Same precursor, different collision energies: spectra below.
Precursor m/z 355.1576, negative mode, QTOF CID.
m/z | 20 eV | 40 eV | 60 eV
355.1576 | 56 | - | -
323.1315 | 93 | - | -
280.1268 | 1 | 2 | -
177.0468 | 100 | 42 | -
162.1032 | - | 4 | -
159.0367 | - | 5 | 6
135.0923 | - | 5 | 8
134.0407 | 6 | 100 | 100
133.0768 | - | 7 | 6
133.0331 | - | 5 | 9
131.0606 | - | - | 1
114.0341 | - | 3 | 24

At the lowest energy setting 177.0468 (C9H6FN2O-) is the base peak; at the highest, 134.0407 (C8H5FN-) is.
What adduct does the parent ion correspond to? [M-H]-
What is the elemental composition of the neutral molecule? C19H21FN4O2
SMILES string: O=C(c1cc2c(F)cccc2[nH]1)N1CC(OC)CC1c1nc(C)c(C)[nH]1
